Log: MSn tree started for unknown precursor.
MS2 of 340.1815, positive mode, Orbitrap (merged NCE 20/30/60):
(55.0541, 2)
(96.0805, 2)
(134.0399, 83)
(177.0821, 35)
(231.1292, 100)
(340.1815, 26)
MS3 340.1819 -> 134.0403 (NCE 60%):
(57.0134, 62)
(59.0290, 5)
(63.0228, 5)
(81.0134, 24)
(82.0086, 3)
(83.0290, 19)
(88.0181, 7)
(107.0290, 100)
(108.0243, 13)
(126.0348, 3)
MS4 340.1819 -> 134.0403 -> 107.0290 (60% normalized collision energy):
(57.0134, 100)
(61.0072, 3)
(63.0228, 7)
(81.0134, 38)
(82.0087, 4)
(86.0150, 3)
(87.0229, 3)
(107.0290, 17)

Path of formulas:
C20H23FN3O+ -(C12H18N2O)-> C8H5FN+ -(CHN)-> C7H4F+
1. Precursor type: [M+H]+
2. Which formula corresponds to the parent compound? C20H22FN3O
3. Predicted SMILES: c1cnc(C)cc1OCC1CCCN(Cc2ccc(C#N)cc2F)C1
